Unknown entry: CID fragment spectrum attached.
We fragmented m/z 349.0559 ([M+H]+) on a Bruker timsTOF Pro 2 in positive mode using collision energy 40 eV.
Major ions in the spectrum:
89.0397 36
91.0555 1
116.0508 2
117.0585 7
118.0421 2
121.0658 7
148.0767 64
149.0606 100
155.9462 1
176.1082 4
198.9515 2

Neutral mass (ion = [M+H]+): 349.0559 - 1.0073 = 348.0486 Da.
Elemental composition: C16H17BrN2O2, +3.7 ppm, RDBE 9.
Consistent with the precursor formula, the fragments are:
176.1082 C11H14NO+, loss of C5H4BrNO
149.0606 C9H9O2+, loss of C7H9BrN2
148.0767 C9H10NO+, loss of C7H8BrNO
121.0658 C8H9O+, loss of C8H9BrN2O
117.0585 C8H7N+, loss of C8H11BrNO2
89.0397 C7H5+, loss of C9H13BrN2O2
Possible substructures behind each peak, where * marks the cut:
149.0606 *C(=O)c1ccc(COC)cc1
148.0767 *c1ccc(C(=O)N(*)CC)cc1
121.0658 *c1ccc(COC)cc1
89.0397 *Cc1ccc(*)cc1
Answer: C16H17BrN2O2, CCN(C(=O)c1ccc(COC)cc1)c1ccc(Br)cn1
